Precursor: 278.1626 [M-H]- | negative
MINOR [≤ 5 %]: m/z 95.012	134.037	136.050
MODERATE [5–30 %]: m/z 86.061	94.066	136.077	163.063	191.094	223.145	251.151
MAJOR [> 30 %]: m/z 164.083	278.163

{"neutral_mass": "279.1695", "formula": "C13H21N5O2", "fragments": "251.151 C12H19N4O2-, 191.094 C9H11N4O-, 164.083 C8H10N3O-, 163.063 C7H7N4O-, 136.077 C8H10NO-", "smiles": "CCC1CN(C(=O)c2c[nH]nn2)CC1N1CCOCC1", "name": "4-[4-ethyl-1-(1H-1,2,3-triazole-4-carbonyl)pyrrolidin-3-yl]morpholine", "instrument": "Bruker timsTOF Pro 2", "collision_energy": "40 eV", "ccs": "173.5"}
